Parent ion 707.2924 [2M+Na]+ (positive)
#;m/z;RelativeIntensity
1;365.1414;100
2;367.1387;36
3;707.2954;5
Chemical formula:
C17H24ClFN2O2
Instrument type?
Bruker timsTOF Pro 2
Energy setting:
20 eV
Collision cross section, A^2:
256.6
